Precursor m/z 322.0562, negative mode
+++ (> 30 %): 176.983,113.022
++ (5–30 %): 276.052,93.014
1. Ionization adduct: [M+HCOO]-
2. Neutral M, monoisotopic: 277.0584
3. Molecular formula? C11H13F2NO3S
4. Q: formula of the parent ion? C12H14F2NO5S-
5. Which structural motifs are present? amide; sulfone; benzene ring; aryl fluoride
6. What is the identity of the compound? N-[3-(3,4-difluorobenzenesulfonyl)propyl]acetamide
7. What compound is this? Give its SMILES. CC(=O)NCCCS(=O)(=O)c1ccc(F)c(F)c1
8. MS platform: Bruker timsTOF Pro 2
9. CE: 20/40/60 eV combined
10. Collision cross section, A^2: 163.3
